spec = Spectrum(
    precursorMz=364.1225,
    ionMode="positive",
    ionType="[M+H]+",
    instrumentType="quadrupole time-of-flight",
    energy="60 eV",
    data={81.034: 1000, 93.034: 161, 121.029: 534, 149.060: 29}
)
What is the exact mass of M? 363.1140. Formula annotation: C18H21NO5S. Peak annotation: 121.029 C7H5O2+; 93.034 C6H5O+; 81.034 C5H5O+. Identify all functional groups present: amide; sulfone; benzene ring; furan. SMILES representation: CCOc1ccc(C(=O)N(Cc2ccco2)C2CCS(=O)(=O)C2)cc1.
